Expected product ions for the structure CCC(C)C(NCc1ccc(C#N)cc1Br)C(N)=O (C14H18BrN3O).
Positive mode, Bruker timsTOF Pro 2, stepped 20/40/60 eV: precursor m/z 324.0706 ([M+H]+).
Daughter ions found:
[88.0310,4]
[114.0342,15] = C8H4N+
[115.0420,60] = C8H5N+
[166.9494,3] = C7H4Br+
[193.9606,100] = C8H5BrN+
[279.0499,84] = C13H16BrN2+
[324.0707,6] = C14H19BrN3O+
Ion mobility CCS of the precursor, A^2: 169.2
